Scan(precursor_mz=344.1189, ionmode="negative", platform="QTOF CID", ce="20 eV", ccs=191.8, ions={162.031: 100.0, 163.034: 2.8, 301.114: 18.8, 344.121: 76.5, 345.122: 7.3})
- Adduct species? [M-H]-
- Mass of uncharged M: 345.1259
- Which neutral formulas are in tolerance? C16H19N5O2S (+0.7 ppm), C10H25Cl2N7S (-2.2 ppm), C14H21FN3O4P (+2.3 ppm), C8H24ClN9S2 (-6.6 ppm), C14H18F3N5S (+7.8 ppm); 65 CHNOPSFCl formulas within 10 ppm
- Deduce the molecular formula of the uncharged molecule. C16H19N5O2S
- Interpreted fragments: 301.114 C15H17N4OS-; 162.031 C7H4N3O2-
- Losses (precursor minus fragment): CHNO (isocyanic acid) to 301.114
- Structure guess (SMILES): O=C(Nc1cccc(C(N)=O)n1)N1CCN(Cc2ccsc2)CC1
- Compound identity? N-(6-carbamoylpyridin-2-yl)-4-[(thiophen-3-yl)methyl]piperazine-1-carboxamide
